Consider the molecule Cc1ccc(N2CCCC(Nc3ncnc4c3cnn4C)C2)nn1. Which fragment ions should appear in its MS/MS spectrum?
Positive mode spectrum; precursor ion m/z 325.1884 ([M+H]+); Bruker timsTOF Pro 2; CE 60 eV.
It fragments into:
high, over 30%: [122.072 [C6H8N3+] 133.052 [C6H5N4+] 134.072 [C7H8N3+] 148.088 [C8H10N3+] 174.078 [C8H8N5+] 176.119 [C10H14N3+] 216.125 [C11H14N5+]]
mid, 5 to 30%: [93.046 [C5H5N2+] 95.061 [C5H7N2+] 107.061 [C6H7N2+] 188.093 [C9H10N5+]]
Collision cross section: 175.4
